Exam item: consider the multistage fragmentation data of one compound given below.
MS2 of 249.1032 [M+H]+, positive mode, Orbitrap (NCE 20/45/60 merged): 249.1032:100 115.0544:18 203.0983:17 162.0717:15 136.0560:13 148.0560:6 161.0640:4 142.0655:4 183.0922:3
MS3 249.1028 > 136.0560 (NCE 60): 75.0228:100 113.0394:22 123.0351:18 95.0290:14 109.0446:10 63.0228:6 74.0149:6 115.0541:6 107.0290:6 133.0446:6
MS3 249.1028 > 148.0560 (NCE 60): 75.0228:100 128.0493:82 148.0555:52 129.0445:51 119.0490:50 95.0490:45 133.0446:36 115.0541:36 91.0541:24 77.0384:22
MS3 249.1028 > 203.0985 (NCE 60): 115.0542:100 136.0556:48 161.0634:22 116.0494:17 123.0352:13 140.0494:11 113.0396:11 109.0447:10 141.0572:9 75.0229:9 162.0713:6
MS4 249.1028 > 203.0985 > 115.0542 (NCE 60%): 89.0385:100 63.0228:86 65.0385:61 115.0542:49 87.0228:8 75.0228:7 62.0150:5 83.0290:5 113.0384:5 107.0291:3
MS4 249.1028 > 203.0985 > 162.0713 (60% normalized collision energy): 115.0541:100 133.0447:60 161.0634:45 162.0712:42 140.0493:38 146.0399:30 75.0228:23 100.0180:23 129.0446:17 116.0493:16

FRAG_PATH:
C13H14FN2O2+ -(CH2O2)-> C12H12FN2+ -(C2H3N)-> C10H9FN+
Q: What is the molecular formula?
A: C13H13FN2O2
Q: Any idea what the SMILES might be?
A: Cc1nn(-c2ccccc2F)c(C)c1CC(=O)O
